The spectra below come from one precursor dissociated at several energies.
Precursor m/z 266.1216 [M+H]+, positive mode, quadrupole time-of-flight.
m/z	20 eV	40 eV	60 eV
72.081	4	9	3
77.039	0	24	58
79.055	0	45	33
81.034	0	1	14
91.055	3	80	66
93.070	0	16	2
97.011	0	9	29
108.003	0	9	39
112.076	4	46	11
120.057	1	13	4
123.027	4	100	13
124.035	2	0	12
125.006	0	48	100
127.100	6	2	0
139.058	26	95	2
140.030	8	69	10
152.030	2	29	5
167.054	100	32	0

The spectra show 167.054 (C9H11OS+) as the strongest signal at low energy, with 125.006 (C6H5OS+) taking its place at high energy.
1. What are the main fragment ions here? 167.054 C9H11OS+, 152.030 C8H8OS+, 140.030 C7H8OS+, 139.058 C8H11S+, 125.006 C6H5OS+, 124.035 C7H8S+, 123.027 C7H7S+, 120.057 C8H8O+
2. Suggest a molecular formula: C14H19NO2S
3. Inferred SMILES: CSc1ccc(OC(C)C(=O)NC2CC2C)cc1
